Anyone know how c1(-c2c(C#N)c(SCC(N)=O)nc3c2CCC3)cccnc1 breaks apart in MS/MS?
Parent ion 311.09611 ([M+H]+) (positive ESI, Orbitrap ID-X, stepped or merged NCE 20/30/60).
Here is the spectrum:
204.05536:3[C13H6N3+] 205.07582:2[C14H9N2+] 220.08675:3[C14H10N3+] 222.10243:3[C14H12N3+] 232.08682:6 233.09477:3 238.04344:11[C13H8N3S+] 238.09790:3 239.06367:13[C14H11N2S+] 252.05885:15[C14H10N3S+] 264.05896:13[C15H10N3S+] 265.06689:15[C15H11N3S+] 266.07529:96[C15H12N3S+] 268.09100:12[C15H14N3S+] 294.07029:100[C16H12N3OS+] 311.09660:46[C16H15N4OS+]
